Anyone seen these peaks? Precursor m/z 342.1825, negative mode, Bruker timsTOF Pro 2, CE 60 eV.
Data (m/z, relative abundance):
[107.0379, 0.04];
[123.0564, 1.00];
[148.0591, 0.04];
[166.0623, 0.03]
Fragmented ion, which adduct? [M-H]-
What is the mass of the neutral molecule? 343.1896
So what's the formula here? C19H25N3O3
Product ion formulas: 123.0564 C6H7N2O-, 107.0379 C6H5NO-
What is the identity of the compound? 5,6-dimethyl-N-{2-[4-(2-methylpropoxy)phenyl]ethyl}-3-oxo-2,3-dihydropyridazine-4-carboxamide
Molecular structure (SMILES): Cc1n[nH]c(=O)c(C(=O)NCCc2ccc(OCC(C)C)cc2)c1C
